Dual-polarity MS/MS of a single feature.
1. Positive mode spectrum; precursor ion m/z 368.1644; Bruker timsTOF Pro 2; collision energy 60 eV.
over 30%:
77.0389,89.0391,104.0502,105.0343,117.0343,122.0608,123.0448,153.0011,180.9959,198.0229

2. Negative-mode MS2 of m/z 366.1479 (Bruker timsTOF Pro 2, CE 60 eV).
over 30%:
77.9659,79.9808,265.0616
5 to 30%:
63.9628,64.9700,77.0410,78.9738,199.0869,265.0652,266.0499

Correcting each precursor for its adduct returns 367.1571 from 368.1644 as [M+H]+; 367.1552 from 366.1479 as [M-H]-.
Chemical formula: C17H25N3O4S
Major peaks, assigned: from the [M-H]- precursor, 265.0652 C12H13N2O3S-; 79.9808 H2NO2S-; 78.9738 HNO2S-; 77.9659 NO2S-; 63.9628 O2S-
Structure, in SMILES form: Cc1c(C(=O)N2CCC(N3CCOCC3)C2C)cccc1S(N)(=O)=O
Identify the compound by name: 2-methyl-3-[(2R,3R)-2-methyl-3-(morpholin-4-yl)pyrrolidine-1-carbonyl]benzene-1-sulfonamide
